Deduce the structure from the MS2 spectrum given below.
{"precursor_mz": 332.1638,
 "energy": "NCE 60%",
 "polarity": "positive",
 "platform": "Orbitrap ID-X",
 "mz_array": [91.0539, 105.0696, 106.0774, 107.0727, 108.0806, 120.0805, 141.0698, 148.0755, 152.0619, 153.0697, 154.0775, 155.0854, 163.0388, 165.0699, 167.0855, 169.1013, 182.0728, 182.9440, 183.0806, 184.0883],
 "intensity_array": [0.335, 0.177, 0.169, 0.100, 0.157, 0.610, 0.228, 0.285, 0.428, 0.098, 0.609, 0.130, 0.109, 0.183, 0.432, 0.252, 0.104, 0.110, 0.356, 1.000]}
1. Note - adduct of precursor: [M+H]+
2. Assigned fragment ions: 184.0883 C13H12O+; 154.0775 C12H10+; 120.0805 C8H10N+
3. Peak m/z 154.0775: C12H10+
4. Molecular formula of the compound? C22H21NO2
5. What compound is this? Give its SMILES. Cc1ccc(-c2ccc(OCC(=O)Nc3cccc(C)c3)cc2)cc1
6. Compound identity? N-(3-methylphenyl)-2-[4-(4-methylphenyl)phenoxy]acetamide
